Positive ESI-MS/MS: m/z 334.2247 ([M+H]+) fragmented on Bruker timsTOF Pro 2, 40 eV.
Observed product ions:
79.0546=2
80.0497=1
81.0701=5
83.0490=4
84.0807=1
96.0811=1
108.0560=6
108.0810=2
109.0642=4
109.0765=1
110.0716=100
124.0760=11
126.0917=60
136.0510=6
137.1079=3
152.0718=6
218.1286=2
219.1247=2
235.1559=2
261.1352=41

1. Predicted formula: C17H27N5O2
2. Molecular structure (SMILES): CC(C)CNC(=O)N1CCCC(CC(=O)N2CCn3nccc32)C1
3. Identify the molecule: N-(2-methylpropyl)-3-(2-oxo-2-{1H,2H,3H-pyrazolo[1,5-a]imidazol-1-yl}ethyl)piperidine-1-carboxamide
